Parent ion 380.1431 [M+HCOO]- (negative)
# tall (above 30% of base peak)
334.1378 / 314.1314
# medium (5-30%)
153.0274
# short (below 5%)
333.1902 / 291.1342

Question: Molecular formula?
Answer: C17H19F2N3O2
Question: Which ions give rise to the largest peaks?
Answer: 334.1378 C17H18F2N3O2-; 314.1314 C17H17FN3O2-; 153.0274 C7H3F2N2-
Question: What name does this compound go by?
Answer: (2R,3S)-2-[1-(4-cyano-2,6-difluorophenyl)piperidin-4-yl]oxolane-3-carboxamide
Question: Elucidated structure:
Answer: C1(C2CCN(c3c(F)cc(C#N)cc3F)CC2)OCCC1C(N)=O
Question: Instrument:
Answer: Bruker timsTOF Pro 2
Question: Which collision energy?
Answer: 20 eV
Question: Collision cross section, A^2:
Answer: 190.5
